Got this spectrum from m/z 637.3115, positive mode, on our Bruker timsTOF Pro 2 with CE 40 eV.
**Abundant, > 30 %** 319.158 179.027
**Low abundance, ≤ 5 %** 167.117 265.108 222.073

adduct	[2M+H]+
formula	C16H22N4OS
smiles	Cc1nn(C)c2sc(C(=O)N3CCN(CC4CC4)CC3)cc12
